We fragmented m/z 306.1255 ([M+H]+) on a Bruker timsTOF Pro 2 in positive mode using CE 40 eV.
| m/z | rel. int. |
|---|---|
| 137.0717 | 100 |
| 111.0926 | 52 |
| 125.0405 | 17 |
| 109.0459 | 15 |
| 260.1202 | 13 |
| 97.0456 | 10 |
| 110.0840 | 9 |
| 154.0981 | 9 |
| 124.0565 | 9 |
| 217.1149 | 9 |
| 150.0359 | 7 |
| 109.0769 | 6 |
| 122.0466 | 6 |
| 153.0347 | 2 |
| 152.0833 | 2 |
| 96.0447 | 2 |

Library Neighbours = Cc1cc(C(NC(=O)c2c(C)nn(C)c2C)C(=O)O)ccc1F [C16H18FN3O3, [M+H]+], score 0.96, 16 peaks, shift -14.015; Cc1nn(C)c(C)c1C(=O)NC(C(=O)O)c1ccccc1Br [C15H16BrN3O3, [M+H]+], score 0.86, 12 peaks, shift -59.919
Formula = C15H16FN3O3
Fragments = 125.0405 C7H6FO+; 111.0926 C6H11N2+; 109.0459 C7H6F+
Smiles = c1(C)c(C(=O)NC(C(=O)O)c2ccccc2F)c(C)nn1C
